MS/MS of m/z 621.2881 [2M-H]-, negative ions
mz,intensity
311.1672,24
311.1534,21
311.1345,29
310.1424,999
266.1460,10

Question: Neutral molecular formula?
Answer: C14H21N3O5
Question: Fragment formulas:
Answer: 310.1424 C14H20N3O5-
Question: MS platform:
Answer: Bruker timsTOF Pro 2
Question: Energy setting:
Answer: 20 eV
Question: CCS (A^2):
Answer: 238.6
